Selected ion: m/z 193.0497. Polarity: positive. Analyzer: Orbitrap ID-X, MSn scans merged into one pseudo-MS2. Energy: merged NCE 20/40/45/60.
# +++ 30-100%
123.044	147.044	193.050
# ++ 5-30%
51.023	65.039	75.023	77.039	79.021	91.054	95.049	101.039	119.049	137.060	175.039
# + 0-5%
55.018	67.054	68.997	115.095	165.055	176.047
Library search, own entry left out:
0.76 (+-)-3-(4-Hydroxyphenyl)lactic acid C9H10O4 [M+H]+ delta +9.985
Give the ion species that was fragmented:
[M+H]+
Formula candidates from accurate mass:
C10H8O4 (+0.9 ppm), C8H10F2OS (+2.0 ppm)
What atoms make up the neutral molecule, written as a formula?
C10H8O4
From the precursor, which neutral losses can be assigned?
H2O (water) to 175.039
Natural-product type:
Polyketides > Naphthalenes > Naphthalenes and derivatives
Report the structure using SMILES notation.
Oc1cc(O)c2c(O)cc(O)cc2c1
Chemical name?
1,3,6,8-Tetrahydroxynaphthalene
What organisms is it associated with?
Aspergillus fumigatus, Aspergillus flavus
